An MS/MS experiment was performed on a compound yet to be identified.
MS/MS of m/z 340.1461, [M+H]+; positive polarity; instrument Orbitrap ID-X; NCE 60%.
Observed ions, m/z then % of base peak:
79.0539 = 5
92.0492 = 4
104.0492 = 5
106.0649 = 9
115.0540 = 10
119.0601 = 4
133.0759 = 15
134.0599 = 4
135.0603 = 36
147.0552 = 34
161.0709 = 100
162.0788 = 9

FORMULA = C19H18FN3O2
SMILES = Cn1nccc1-c1ccc(CNC(=O)C2(c3ccc(F)cc3)CC2)o1
